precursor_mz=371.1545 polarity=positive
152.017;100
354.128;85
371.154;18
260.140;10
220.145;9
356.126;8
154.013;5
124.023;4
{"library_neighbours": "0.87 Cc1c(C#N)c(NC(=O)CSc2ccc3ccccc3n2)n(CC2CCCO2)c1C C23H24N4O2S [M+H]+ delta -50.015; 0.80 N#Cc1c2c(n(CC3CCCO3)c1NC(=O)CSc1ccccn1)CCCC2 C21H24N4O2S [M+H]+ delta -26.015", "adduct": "[M+H]+", "formula": "C19H22N4O2S", "fragments": "354.128 C19H20N3O2S+; 260.140 C14H18N3O2+; 152.017 C7H6NOS+", "name": "N-{3-cyano-4,5-dimethyl-1-[(oxolan-2-yl)methyl]-1H-pyrrol-2-yl}-2-(pyridin-2-ylsulfanyl)acetamide", "smiles": "Cc1c(C#N)c(NC(=O)CSc2ccccn2)n(CC2CCCO2)c1C", "instrument": "Bruker timsTOF Pro 2", "collision_energy": "20 eV", "ccs": "188.8"}
